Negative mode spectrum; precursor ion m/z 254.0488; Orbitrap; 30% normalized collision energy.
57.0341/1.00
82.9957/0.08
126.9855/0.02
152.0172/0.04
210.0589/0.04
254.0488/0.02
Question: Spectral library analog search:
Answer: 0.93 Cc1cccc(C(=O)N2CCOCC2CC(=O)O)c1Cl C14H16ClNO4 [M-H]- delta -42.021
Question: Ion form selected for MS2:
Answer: [M-H]-
Question: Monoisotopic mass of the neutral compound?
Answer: 255.0565
Question: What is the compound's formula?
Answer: C11H13NO4S
Question: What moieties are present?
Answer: carboxylic acid; amide; morpholine; thiophene
Question: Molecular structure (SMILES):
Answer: O=C(O)CC1COCCN1C(=O)c1ccsc1
